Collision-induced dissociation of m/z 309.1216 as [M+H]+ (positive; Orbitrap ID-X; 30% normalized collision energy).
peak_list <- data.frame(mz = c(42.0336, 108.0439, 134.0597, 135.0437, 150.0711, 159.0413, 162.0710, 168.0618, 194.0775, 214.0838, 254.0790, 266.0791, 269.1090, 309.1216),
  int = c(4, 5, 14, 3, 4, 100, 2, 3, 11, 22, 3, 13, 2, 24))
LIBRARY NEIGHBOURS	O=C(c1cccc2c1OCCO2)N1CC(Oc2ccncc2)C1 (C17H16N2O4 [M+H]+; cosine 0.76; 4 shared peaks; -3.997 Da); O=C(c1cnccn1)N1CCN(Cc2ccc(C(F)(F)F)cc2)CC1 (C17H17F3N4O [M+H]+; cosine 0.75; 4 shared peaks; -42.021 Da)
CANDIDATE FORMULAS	C11H13FN8O2 (-0.7 ppm), C16H15F3N2O (+2.2 ppm), C14H20F3O2P (-3.2 ppm); 21 CHNOPSFCl formulas within 5 ppm
FORMULA	C16H15F3N2O
FRAGMENTS	214.0838 C11H11F3N+; 194.0775 C11H10F2N+; 159.0413 C8H6F3+; 134.0597 C8H8NO+; 108.0439 C6H6NO+
NAME	4-[(1-{[2-(trifluoromethyl)phenyl]methyl}azetidin-3-yl)oxy]pyridine
SMILES	FC(F)(F)c1ccccc1CN1CC(Oc2ccncc2)C1
